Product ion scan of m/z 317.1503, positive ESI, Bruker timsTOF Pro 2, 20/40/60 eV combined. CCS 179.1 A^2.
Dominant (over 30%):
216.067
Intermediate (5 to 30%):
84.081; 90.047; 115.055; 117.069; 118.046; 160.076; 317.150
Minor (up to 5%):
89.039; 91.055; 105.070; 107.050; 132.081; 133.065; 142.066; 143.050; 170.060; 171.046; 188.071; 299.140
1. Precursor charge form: [M+H]+
2. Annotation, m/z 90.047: C7H6+
3. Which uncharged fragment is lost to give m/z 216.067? C5H11NO
4. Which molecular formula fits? C17H20N2O4
5. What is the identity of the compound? 3-({4-[(2R)-2-(hydroxymethyl)pyrrolidine-1-carbonyl]phenyl}methyl)pyrrolidine-2,5-dione
6. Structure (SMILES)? O=C1CC(Cc2ccc(C(=O)N3CCCC3CO)cc2)C(=O)N1
